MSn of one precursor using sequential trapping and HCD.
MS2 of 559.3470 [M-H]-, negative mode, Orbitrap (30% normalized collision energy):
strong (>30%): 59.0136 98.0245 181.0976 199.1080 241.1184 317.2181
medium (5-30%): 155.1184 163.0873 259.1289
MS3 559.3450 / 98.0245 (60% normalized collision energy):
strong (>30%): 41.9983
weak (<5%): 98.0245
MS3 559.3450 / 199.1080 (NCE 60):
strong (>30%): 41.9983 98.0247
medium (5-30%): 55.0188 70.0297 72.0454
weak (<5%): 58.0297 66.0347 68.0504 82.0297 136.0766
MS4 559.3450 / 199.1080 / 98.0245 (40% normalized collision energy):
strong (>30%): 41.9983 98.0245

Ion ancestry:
C25H47N6O8-, minus C21H43N5O6 gives C4H4NO2-
C25H47N6O8-, minus C16H32N4O5 gives C9H15N2O3-, minus C5H11NO gives C4H4NO2-
formula: C25H48N6O8
class: Carboxylic acids and derivatives / Carboxylic acid derivatives
name: deferoxamine
smiles: CC(=O)N(O)CCCCCNC(=O)CCC(=O)N(O)CCCCCNC(=O)CCC(=O)N(O)CCCCCN
